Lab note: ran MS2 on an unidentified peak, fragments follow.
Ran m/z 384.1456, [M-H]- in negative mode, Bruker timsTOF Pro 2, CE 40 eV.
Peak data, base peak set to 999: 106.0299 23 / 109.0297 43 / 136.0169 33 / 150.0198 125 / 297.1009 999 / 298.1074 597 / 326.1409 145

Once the [M-H]- adduct is accounted for, M = 384.1456 + 1.0073 = 385.1529 Da.
The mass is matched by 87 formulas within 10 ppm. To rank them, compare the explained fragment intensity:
C21H23NO6 +0.9 ppm, 100%
C16H24ClN5O4 +3.1 ppm, 100%
C15H24N5O5P +3.6 ppm, 100%
C13H26F2N5O2PS +4.1 ppm, 100%
Tied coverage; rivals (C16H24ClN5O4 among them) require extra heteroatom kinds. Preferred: C21H23NO6, +0.9 ppm, RDBE 11.
The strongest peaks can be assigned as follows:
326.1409 C19H20NO4-, loss of C2H2O2
298.1074 C17H16NO4-, loss of C4H6O2
297.1009 C17H15NO4-, loss of C4H7O2
136.0169 C7H4O3-, loss of C14H18NO3
Substructures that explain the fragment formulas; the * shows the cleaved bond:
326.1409 *Oc1ccc(C(=O)NC2CCCOc3ccccc32)cc1OCC
298.1074 *Oc1ccc(C(=O)NC2CCCOc3ccccc32)cc1O*
297.1009 *Oc1ccc(C(=O)NC2CCCOc3ccccc32)cc1O*
Identified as CCOc1cc(C(=O)NC2CCCOc3ccccc32)ccc1OCC(=O)O (molecular formula C21H23NO6).
